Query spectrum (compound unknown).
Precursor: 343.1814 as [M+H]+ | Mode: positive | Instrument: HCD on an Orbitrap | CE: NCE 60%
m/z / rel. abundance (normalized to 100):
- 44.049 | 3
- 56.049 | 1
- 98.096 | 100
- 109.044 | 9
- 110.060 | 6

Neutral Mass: 342.1744
Precursor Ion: C20H24FN2O2+
Fragments: 110.060 C6H8NO+, 109.044 C7H6F+, 98.096 C6H12N+
Diagnostic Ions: 109.044 = fluorobenzyl
Formula: C20H23FN2O2
Rdbe: 10
Groups: amide; benzene ring; pyridine; piperidine; aryl fluoride
Smiles: Cc1cccnc1OCC1CCN(C(=O)Cc2ccc(F)cc2)CC1
